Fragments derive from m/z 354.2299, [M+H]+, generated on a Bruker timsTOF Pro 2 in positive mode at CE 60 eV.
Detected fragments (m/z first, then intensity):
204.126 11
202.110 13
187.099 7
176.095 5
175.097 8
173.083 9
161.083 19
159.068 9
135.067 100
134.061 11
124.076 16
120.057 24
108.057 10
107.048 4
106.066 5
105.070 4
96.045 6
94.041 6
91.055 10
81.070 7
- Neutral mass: 353.2216
- Top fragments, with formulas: 202.110 C10H12N5+; 161.083 C8H9N4+; 135.067 C6H7N4+; 124.076 C7H10NO+; 120.057 C6H6N3+
- Formula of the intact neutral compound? C20H27N5O
- Report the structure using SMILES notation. O=C(C1CC1C1CCCCC1)N1CCC(Nc2ccc3nccn3n2)C1
